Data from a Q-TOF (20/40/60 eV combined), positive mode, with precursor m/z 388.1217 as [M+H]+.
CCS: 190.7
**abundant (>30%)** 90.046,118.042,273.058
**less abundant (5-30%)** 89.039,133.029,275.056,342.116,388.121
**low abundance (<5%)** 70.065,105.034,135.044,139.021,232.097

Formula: C20H21NO5S
Smiles: Cc1ccc(S(=O)(=O)Cc2ccc(C(=O)N3CCCC3C(=O)O)cc2)cc1
Name: 1-{4-[(4-methylbenzenesulfonyl)methyl]benzoyl}pyrrolidine-2-carboxylic acid
